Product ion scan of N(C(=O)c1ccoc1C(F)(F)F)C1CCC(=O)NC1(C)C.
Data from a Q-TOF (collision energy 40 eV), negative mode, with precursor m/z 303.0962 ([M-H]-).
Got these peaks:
66.9987 20
87.0050 348 C4HF2-
115.0003 379 C5HF2O-
135.0070 999 C5H2F3O-
